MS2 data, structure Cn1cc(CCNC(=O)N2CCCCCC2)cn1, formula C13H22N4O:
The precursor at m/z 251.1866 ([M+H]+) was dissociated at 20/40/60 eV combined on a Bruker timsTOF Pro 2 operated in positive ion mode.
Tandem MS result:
- >30%: 126.0921
- 5-30%: 83.0859; 98.0969; 100.1128; 109.0768; 251.1867
- <5%: 82.0652; 152.0830
Ion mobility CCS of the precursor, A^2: 158.4
